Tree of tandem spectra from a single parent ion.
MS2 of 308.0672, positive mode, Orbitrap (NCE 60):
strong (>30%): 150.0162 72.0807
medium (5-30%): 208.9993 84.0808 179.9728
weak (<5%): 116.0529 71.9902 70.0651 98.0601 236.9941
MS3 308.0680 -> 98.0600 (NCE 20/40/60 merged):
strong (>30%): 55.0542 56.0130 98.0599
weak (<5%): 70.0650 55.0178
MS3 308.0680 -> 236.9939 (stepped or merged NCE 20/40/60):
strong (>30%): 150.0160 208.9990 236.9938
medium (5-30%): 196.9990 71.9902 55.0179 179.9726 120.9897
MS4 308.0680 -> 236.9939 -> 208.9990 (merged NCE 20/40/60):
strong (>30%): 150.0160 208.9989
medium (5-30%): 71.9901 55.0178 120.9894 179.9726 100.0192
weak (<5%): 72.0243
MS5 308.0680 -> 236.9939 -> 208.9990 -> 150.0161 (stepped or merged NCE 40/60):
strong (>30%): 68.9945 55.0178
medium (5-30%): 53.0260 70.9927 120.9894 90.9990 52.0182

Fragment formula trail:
C11H13F3N3O2S+ -(C6H5F3N2OS)-> C5H8NO+
C11H13F3N3O2S+ -(C4H9N)-> C7H4F3N2O2S+ -(CO)-> C6H4F3N2OS+ -(CHNS)-> C5H3F3NO+
Q: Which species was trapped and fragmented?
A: [M+H]+
Q: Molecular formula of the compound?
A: C11H12F3N3O2S
Q: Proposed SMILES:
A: O=C(CSc1nc(=O)cc(C(F)(F)F)[nH]1)N1CCCC1
